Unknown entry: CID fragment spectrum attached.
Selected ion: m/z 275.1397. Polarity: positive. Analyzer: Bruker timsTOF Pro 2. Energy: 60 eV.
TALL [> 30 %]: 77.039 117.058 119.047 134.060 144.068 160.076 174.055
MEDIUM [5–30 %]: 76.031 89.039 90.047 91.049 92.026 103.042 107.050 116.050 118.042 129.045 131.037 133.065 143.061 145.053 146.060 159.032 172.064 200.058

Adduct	[M+H]+
Formula	C15H18N2O3
Smiles	CCCOC(=O)c1nc(-c2cccc(OC)c2)[nH]c1C
Name	propyl 2-(3-methoxyphenyl)-5-methyl-1H-imidazole-4-carboxylate
